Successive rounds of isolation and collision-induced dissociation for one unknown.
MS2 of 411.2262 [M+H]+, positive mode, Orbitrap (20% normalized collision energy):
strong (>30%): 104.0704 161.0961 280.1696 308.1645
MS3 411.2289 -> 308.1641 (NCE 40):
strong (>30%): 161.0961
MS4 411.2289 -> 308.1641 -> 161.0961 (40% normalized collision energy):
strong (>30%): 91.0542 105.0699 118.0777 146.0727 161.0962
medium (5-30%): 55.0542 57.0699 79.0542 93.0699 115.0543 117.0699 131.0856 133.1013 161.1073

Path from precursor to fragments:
C24H31N2O4+ -(C4H9NO2)-> C20H22NO2+ -(C9H9NO)-> C11H13O+
{"formula": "C24H30N2O4", "smiles": "COC(=O)CCNC(=O)C(Cc1ccccc1)NC(=O)c1ccc(C(C)(C)C)cc1"}
